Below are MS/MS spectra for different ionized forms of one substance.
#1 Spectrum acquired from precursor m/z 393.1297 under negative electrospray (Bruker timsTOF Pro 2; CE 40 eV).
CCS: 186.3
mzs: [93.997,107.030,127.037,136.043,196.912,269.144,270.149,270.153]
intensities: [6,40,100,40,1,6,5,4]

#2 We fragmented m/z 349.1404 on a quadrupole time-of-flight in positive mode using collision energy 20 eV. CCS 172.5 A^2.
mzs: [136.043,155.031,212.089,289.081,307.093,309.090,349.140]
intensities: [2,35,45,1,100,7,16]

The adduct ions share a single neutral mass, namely 348.1315 from 393.1297 as [M+HCOO]-; 348.1331 from 349.1404 as [M+H]+.
{"formula": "C15H22F2N2O3S", "fragments": "from the [M+H]+ precursor, 307.093 C12H17F2N2O3S+; 212.089 C11H12F2NO+; 155.031 C8H5F2O+", "smiles": "Cc1cc(C(=O)NCCCN(C(C)C)S(C)(=O)=O)c(F)cc1F", "name": "2,4-difluoro-5-methyl-N-{3-[N-(propan-2-yl)methanesulfonamido]propyl}benzamide"}
